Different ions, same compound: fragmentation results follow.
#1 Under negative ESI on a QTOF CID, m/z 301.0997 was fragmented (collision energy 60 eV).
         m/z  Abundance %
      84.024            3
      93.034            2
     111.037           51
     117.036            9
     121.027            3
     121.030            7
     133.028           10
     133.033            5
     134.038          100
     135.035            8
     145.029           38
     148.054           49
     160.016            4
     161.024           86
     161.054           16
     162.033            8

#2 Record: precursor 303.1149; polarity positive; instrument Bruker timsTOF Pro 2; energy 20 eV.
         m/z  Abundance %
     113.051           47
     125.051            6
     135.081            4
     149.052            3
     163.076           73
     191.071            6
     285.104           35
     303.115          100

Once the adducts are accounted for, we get 302.1070 from 301.0997 as [M-H]-; 302.1076 from 303.1149 as [M+H]+.
1. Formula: C16H15FN2O3
2. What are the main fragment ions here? from the [M+H]+ precursor, 285.104 C16H14FN2O2+; 191.071 C11H11O3+; 149.052 C8H6FN2+; 125.051 C6H6FN2+; 113.051 C5H6FN2+
3. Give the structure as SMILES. COc1ccc2c(c1)CC(C(=O)Nc1ccc(F)cn1)CO2
